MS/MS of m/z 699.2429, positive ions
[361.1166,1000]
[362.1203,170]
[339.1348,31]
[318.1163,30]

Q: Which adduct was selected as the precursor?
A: [2M+Na]+
Q: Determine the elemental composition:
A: C19H18N2O4
Q: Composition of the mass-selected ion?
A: C38H36N4NaO8+
Q: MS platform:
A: Bruker timsTOF Pro 2
Q: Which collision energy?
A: stepped 20/40/60 eV
Q: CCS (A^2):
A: 245.1
